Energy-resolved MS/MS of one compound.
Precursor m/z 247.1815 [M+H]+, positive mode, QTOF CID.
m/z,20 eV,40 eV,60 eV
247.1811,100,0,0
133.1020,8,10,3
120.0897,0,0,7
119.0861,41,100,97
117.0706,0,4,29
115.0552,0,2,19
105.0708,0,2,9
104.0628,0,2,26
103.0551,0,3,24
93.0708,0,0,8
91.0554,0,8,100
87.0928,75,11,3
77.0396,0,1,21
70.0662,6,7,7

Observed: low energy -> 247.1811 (C15H23N2O+) base peak; high energy -> 91.0554 (C7H7+) base peak.
1. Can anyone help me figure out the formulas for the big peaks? 133.1020 C10H13+, 119.0861 C9H11+, 117.0706 C9H9+, 115.0552 C9H7+, 104.0628 C8H8+, 103.0551 C8H7+, 91.0554 C7H7+, 87.0928 C4H11N2+
2. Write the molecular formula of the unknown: C15H22N2O
3. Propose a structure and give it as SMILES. Cc1ccc(CCC(=O)N2CCC(N)C2)c(C)c1
